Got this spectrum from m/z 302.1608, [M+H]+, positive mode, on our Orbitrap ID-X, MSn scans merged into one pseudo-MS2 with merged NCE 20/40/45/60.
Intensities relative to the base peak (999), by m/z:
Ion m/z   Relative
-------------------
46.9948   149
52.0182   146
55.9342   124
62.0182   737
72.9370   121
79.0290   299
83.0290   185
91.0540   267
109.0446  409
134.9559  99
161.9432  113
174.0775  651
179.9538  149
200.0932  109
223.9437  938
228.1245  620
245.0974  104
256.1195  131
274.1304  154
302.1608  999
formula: C15H19N5O2
precursor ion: C15H20N5O2+
fragments: 274.1304 C13H16N5O2+, 228.1245 C12H14N5+, 174.0775 C8H8N5+, 79.0290 C4H3N2+, 52.0182 C3H2N+
neutral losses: C2H4 (ethylene) to 274.1304
smiles: C1CC(C(=O)OCC)CCN1c1ccc(-n2cccn2)nn1
